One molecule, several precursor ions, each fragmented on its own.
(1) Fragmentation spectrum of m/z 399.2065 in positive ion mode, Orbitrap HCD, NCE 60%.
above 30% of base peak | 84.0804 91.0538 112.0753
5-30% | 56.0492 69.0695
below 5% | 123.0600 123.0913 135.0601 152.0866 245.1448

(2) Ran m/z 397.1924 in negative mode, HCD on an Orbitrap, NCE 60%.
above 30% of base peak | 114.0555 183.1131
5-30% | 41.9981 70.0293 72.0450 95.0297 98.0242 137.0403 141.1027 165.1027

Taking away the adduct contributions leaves 398.1992 from 399.2065 as [M+H]+, 398.1997 from 397.1924 as [M-H]-.
- State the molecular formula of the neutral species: C23H27FN2O3
- Fragment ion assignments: from the [M+H]+ precursor, 112.0753 C6H10NO+; 91.0538 C7H7+; 84.0804 C5H10N+; 69.0695 C5H9+; 56.0492 C3H6N+
- In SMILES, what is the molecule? CC(O)(CNC(=O)C1CCCN(C(=O)Cc2ccccc2)C1)c1ccc(F)cc1
